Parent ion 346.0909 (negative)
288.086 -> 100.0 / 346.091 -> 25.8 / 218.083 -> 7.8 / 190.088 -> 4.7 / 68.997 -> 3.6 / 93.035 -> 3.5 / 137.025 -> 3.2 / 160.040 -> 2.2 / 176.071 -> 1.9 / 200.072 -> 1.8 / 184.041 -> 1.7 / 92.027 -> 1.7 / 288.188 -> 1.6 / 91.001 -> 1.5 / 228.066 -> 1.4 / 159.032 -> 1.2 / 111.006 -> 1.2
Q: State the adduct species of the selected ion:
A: [M-H]-
Q: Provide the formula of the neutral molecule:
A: C15H16F3NO5
Q: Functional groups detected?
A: carboxylic acid; amide; benzene ring; morpholine; trifluoromethyl
Q: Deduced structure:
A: c1(OCC(=O)O)cccc(C(=O)N2CC(C)OC(C(F)(F)F)C2)c1
Q: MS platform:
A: Bruker timsTOF Pro 2
Q: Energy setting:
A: 20/40/60 eV combined
Q: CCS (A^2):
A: 171.5
